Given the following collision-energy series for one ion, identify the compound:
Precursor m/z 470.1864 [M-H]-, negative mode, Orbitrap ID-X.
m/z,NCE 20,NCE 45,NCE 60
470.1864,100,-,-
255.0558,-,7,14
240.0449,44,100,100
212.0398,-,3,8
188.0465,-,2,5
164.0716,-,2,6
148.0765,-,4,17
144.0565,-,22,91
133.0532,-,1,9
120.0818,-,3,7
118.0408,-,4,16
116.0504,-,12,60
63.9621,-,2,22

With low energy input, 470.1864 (C23H28N5O4S-) is the prominent product ion; with high energy input, 240.0449 (C9H10N3O3S-) is.
fragments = 255.0558 C9H11N4O3S-; 240.0449 C9H10N3O3S-; 148.0765 C9H10NO-; 144.0565 C8H6N3-; 118.0408 C6H4N3-; 116.0504 C8H6N-; 63.9621 O2S-
formula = C23H29N5O4S
smiles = O=C(Nc1ccccc1CC)C1CCCCN1S(=O)(=O)c1ccc2c(c1)nnn2CCOC
